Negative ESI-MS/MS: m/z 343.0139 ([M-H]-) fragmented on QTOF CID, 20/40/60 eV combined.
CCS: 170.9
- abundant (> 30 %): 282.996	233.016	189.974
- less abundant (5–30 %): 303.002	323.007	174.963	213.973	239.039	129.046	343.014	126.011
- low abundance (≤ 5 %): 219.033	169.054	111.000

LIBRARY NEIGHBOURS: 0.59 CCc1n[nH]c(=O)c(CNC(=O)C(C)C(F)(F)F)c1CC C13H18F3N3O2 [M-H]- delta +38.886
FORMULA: C11H12ClF3N2O3S
GROUPS: amide, sulfonamide, benzene ring, trifluoromethyl, aryl chloride
SMILES: O=C(CC(F)(F)F)NCCNS(=O)(=O)c1cccc(Cl)c1
NAME: N-[2-(3-chlorobenzenesulfonamido)ethyl]-3,3,3-trifluoropropanamide
